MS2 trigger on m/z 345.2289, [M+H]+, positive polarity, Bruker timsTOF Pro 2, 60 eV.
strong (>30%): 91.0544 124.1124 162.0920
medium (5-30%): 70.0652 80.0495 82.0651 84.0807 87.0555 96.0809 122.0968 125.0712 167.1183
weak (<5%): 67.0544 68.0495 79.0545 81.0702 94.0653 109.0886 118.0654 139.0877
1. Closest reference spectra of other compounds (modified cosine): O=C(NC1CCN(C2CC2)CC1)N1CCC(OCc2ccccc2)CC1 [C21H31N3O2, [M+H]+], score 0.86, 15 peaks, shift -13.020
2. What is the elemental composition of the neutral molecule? C19H28N4O2
3. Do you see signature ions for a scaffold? 91.0544 = benzyl/tropylium; 84.0807 = tetrahydropyridinium (piperidine type)
4. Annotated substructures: amide; tertiary amine; urea; benzene ring; piperidine
5. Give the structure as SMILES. O=C(Cc1ccccc1)NCCNC(=O)NC1CCN(C2CC2)CC1
